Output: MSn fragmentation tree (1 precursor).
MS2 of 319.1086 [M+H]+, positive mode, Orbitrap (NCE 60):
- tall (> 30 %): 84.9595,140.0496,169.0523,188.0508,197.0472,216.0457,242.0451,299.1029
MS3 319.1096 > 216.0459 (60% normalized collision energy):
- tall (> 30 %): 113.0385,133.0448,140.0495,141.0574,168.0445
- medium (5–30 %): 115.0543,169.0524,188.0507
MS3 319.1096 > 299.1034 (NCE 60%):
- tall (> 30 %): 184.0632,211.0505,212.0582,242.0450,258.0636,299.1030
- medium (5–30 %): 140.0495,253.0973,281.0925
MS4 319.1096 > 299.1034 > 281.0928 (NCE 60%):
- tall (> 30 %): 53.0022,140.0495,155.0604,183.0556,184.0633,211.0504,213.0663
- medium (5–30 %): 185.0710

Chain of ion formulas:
C16H16FN2O4+ -(C4H9NO2)-> C12H7FNO2+
C16H16FN2O4+ -(FH)-> C16H15N2O4+ -(H2O)-> C16H13N2O3+
- Determine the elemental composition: C16H15FN2O4
- What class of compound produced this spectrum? Quinoline carboxylic acids
- Predicted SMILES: CC1COc2c(C3(N)CC3)c(F)cc3c(=O)c(C(=O)O)cn1c23
- Name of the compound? Pazufloxacin
